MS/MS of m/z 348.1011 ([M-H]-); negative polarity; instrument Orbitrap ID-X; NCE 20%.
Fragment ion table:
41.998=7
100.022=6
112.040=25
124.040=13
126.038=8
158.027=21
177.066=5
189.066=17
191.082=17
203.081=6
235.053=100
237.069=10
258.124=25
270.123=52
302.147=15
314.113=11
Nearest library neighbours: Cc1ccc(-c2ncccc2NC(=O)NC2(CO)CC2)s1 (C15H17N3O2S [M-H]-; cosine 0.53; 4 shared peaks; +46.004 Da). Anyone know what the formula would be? C16H19N3O4S. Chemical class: Carboxylic acids and derivatives / Amino acids, peptides, and analogues. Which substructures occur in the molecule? carboxylic acid, amide, lactam, primary amine, thioether. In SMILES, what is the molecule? CC1=C(C(=O)O)N2C(=O)C(NC(=O)C(N)C3=CCC=CC3)C2SC1. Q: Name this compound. cephradine.
